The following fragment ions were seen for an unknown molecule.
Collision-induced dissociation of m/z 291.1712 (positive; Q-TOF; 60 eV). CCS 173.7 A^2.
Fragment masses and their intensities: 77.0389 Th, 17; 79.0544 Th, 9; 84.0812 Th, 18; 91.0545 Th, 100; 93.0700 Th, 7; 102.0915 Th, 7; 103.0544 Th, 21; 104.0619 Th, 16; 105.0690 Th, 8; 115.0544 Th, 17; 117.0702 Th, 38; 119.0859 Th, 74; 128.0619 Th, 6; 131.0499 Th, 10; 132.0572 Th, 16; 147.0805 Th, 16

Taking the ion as [M+H]+, the neutral mass is 291.1712 - 1.0073 = 290.1639 Da.
Mass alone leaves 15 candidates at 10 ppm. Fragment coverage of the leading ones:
C16H22N2O3 +3.0 ppm, 98%
C14H19FN6 -5.5 ppm, 85%
C9H19FN8O2 +8.4 ppm, 75%
Note: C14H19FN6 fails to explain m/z 131.0499, but C16H22N2O3 accounts for it as C9H7O+.
Going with C16H22N2O3 here - most fragments fit it, +3.0 ppm off, RDBE 7.
Key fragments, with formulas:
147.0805 C10H11O+, loss of C6H12N2O2
119.0859 C9H11+, loss of C7H12N2O3
117.0702 C9H9+, loss of C7H14N2O3
115.0544 C9H7+, loss of C7H16N2O3
104.0619 C8H8+, loss of C8H15N2O3
103.0544 C8H7+, loss of C8H16N2O3
91.0545 C7H7+, loss of C9H16N2O3; benzyl/tropylium
84.0812 C5H10N+, loss of C11H13NO3
77.0389 C6H5+, loss of C10H18N2O3; phenyl
Likely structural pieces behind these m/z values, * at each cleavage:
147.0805 *C1CCOc2c(C)cccc21
91.0545 *c1cccc(C)c1*
84.0812 *CC1CCCN1*
Structure: Cc1cccc2c1OCCC2NC(=O)N1CCCC1CO (C16H22N2O3).
